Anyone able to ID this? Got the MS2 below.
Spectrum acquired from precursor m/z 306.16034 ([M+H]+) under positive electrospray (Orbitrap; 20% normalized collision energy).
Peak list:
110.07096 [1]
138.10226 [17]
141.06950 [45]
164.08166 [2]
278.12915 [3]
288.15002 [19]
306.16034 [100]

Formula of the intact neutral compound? C19H19N3O
Compound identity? CDK5 inhibitor 20-223
Candidate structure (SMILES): O=C(Cc1ccc2ccccc2c1)Nc1cc(C2CCC2)[nH]n1
